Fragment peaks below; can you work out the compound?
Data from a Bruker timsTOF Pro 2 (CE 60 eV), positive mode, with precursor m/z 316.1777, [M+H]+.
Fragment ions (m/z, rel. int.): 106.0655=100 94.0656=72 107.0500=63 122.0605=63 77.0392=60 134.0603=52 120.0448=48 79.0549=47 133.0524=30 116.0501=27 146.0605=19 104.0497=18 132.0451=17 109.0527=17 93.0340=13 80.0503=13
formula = C16H21N5O2
smiles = CCC1CN(C(=O)Cn2nnnc2C(C)C)c2ccccc2O1
